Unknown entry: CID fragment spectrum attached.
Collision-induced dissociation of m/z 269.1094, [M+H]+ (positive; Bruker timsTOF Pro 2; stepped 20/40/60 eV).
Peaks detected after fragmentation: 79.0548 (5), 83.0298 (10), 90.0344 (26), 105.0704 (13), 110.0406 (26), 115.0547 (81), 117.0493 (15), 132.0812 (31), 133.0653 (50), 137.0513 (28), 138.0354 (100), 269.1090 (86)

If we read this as [M+H]+, the neutral should be 269.1094 - 1.0073 = 268.1021 Da.
Accurate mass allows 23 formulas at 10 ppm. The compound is C16H13FN2O (+3.5 ppm, 11 rings plus double bonds).
Taking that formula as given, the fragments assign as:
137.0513 C7H6FN2+, loss of C9H8O
133.0653 C9H9O+, loss of C7H5FN2
132.0812 C9H10N+, loss of C7H4FNO
115.0547 C9H7+, loss of C7H7FN2O
110.0406 C6H5FN+, loss of C10H9NO
105.0704 C8H9+, loss of C8H5FN2O
79.0548 C6H7+, loss of C10H7FN2O
Formula C16H13FN2O - structure N#Cc1c(F)cccc1NC1c2ccccc2CC1O.
